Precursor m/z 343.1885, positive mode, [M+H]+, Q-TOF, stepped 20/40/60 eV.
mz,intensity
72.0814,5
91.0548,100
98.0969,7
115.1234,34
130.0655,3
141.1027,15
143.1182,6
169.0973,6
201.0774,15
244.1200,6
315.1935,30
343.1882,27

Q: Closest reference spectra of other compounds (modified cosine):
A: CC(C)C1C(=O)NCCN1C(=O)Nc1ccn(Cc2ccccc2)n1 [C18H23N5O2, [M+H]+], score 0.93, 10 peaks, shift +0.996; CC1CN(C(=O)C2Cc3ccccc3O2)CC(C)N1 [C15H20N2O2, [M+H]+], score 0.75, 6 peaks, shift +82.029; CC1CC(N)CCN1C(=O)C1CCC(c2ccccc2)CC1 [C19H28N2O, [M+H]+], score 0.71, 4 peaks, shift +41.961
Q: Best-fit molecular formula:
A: C17H22N6O2
Q: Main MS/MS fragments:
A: 315.1935 C16H23N6O+; 201.0774 C10H9N4O+; 141.1027 C7H13N2O+; 115.1234 C6H15N2+; 91.0548 C7H7+
Q: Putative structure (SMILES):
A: N(C(=O)N1CCNC(=O)C1C(C)C)c1cn(Cc2ccccc2)nn1
